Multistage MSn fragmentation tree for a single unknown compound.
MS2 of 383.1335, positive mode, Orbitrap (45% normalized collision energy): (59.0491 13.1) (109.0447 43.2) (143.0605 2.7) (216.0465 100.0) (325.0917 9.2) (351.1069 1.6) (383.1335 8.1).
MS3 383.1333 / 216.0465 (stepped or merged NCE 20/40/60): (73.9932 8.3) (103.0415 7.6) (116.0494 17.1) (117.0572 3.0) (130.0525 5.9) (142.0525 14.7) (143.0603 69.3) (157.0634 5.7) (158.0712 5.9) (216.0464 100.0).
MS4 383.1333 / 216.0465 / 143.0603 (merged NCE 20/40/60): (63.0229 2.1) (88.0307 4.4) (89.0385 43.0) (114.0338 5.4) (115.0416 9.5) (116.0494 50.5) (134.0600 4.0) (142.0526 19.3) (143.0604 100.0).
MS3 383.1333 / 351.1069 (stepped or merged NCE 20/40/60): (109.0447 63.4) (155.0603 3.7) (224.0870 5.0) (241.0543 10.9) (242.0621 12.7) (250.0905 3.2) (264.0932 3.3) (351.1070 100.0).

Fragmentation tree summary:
C20H20FN4OS+, minus C10H12FO gives C10H8N4S+
C20H20FN4OS+, minus CH4O gives C19H16FN4S+
- Note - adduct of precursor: [M+H]+
- So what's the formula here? C20H19FN4OS
- Inferred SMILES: COCCn1c(SCc2ccccc2F)nnc1-c1c[nH]c2ccccc12
